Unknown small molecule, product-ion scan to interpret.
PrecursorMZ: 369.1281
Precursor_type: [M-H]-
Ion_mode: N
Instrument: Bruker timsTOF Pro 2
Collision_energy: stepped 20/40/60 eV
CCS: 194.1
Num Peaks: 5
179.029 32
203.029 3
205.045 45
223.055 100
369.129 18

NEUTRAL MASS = 370.1351
PRECURSOR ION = C20H21N2O3S-
FORMULA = C20H22N2O3S
RDBE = 11
SMILES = c1ccc(C(CC)C(=O)OC(C)c2nc3sc(C)c(C)c3c(=O)[nH]2)cc1
